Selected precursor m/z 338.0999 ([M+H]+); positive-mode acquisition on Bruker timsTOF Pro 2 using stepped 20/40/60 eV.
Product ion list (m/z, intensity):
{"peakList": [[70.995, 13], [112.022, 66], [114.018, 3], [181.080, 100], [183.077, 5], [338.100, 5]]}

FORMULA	C15H19N3O2S2
GROUPS	ester; tertiary amine; pyrrolidine; thiazole
SMILES	CCOC(=O)c1csc(C2CCCN2Cc2csc(C)n2)n1
NAME	ethyl 2-{1-[(2-methyl-1,3-thiazol-4-yl)methyl]pyrrolidin-2-yl}-1,3-thiazole-4-carboxylate
